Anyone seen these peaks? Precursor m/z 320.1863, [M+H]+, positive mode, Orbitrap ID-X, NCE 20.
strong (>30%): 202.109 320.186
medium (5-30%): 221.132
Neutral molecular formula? C19H21N5. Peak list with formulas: 221.132 C17H17+, 202.109 C10H12N5+. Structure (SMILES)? Cc1ccc(C2CC(c3cccc(C)c3)n3nc(N)nc3N2)cc1.
